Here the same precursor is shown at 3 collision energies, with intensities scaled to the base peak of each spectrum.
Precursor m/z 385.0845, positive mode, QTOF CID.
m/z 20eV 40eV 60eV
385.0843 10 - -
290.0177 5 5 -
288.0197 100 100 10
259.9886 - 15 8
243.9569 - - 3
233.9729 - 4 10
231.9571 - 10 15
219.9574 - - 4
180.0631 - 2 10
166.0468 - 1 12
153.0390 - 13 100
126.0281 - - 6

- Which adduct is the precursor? [M+H]+
- Assigned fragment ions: 288.0197 C12H13BrF2N+; 259.9886 C10H9BrF2N+; 231.9571 C8H5BrF2N+
- What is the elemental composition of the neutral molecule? C16H19BrF2N4
- Proposed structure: Fc1cc(Br)c(CNCc2cc[nH]n2)c(N2CCCCC2)c1F
- Any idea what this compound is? {[6-bromo-3,4-difluoro-2-(piperidin-1-yl)phenyl]methyl}[(1H-pyrazol-3-yl)methyl]amine
